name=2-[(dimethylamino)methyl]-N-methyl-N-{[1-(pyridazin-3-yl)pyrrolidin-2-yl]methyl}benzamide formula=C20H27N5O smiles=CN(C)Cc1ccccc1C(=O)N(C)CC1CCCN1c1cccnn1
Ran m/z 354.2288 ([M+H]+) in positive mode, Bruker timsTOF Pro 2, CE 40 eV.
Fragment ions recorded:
m/z       Abundance
91.055    5
119.050   26
162.092   100
